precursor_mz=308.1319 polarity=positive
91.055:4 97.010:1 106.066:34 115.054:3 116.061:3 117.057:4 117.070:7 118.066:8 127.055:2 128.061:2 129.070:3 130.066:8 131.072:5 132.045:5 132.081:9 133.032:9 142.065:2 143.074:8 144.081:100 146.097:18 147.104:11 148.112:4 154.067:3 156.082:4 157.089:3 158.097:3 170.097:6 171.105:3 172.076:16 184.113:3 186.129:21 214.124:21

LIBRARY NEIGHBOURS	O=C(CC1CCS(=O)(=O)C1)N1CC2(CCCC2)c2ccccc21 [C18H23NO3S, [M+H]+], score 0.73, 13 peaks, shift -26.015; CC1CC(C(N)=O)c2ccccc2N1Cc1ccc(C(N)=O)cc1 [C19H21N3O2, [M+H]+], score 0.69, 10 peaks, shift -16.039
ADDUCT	[M+H]+
NEUTRAL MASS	307.1242
FORMULA	C16H21NO3S
SMILES	CC1Cc2ccccc2N(C(=O)CC2CCS(=O)(=O)C2)C1
INSTRUMENT	Bruker timsTOF Pro 2
COLLISION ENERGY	60 eV
CCS	169.2
